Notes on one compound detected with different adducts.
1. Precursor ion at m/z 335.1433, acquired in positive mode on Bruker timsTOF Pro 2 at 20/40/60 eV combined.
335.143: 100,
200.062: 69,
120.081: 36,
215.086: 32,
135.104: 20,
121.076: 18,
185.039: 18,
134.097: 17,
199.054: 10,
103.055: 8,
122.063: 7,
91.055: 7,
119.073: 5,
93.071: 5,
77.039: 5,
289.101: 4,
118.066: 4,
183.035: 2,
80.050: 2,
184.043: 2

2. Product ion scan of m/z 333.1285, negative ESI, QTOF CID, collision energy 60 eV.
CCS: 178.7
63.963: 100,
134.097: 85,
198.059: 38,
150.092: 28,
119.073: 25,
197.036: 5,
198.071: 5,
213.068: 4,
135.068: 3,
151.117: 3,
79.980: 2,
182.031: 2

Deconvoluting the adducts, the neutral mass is 334.1360 from 335.1433 as [M+H]+; 334.1358 from 333.1285 as [M-H]-.
FORMULA: C17H22N2O3S
FRAGMENTS: from the [M+H]+ precursor, 134.097 C9H12N+, 120.081 C8H10N+, 119.073 C8H9N+, 103.055 C8H7+, 91.055 C7H7+
SMILES: Cc1ccc(S(=O)(=O)NC(CO)c2ccccc2)cc1N(C)C
